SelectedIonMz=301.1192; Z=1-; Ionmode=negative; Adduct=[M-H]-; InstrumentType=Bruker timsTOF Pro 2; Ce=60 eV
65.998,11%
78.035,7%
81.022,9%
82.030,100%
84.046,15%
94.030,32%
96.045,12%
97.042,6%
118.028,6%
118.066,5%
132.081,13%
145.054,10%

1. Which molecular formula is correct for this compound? C16H18N2O4
2. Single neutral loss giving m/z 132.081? C7H7NO4
3. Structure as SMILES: Cc1cc(CC(=O)Nc2ccc(CC(C)C(=O)O)cc2)no1
